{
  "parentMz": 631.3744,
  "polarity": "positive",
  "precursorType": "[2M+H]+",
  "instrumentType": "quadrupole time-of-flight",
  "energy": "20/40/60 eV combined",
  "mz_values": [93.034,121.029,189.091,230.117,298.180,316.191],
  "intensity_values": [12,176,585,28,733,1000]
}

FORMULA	C19H25NO3
GROUPS	amide; alcohol; benzene ring; pyrrolidine
SMILES	c1c(OC2CCCC2)cccc1C(=O)N1CCC(O)(C2CC2)C1
